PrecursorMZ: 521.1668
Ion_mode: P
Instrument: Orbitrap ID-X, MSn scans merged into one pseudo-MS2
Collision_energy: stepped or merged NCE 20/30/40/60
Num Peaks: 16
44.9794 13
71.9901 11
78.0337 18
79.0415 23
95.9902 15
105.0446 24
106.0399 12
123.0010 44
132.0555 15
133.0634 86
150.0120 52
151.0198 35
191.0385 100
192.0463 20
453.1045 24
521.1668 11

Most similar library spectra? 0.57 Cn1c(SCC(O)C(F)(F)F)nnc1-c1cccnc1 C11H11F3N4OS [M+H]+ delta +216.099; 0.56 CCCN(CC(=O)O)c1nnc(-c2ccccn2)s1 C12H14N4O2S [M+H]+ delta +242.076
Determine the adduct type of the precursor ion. [M+H]+
Formula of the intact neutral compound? C27H28N4O3S2
Which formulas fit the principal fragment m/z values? 453.1045 C22H21N4O3S2+, 192.0463 C8H8N4S+, 191.0385 C8H7N4S+, 79.0415 C5H5N+, 78.0337 C5H4N+
Ring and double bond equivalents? 16
Translate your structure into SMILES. c1cc(S(C)(=O)=O)ccc1-c1ccc(OCc2nnc(SC3CCCC3)n2-c2cccnc2)cc1C
